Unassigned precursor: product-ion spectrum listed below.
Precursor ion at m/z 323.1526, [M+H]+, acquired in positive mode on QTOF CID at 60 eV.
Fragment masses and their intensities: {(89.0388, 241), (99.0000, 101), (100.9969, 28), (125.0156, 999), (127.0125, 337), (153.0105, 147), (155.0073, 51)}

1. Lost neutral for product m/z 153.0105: C9H18N2O
2. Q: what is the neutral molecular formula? C17H23ClN2O2
3. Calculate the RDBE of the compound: 7
4. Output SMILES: CC(=O)NC(C)C1CCN(C(=O)c2cccc(Cl)c2C)CC1
